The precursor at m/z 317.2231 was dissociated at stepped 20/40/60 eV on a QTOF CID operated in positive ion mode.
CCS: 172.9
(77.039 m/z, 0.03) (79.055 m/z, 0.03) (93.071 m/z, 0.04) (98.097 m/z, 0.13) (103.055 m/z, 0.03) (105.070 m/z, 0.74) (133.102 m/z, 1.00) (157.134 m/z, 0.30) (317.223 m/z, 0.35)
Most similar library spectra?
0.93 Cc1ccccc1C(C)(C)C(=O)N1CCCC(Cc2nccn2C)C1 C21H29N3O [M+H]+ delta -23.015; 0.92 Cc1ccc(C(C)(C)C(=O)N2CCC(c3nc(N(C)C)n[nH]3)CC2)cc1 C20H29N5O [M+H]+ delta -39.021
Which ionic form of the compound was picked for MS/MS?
[M+H]+
Possible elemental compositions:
C19H28N2O2 (+2.4 ppm), C14H28F4N2O (+6.5 ppm), C16H32N2O2S (-8.3 ppm), C16H29F5 (-9.9 ppm); 12 CHNOPSFCl formulas within 10 ppm
What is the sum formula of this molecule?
C19H28N2O2
Q: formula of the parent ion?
C19H29N2O2+
Q: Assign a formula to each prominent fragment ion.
157.134 C8H17N2O+; 133.102 C10H13+; 98.097 C6H12N+; 93.071 C7H9+
rdbe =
7
Write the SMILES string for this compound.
CC(=O)NCC1CCN(C(=O)C(C)(C)c2ccccc2C)CC1
Title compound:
N-({1-[2-methyl-2-(2-methylphenyl)propanoyl]piperidin-4-yl}methyl)acetamide
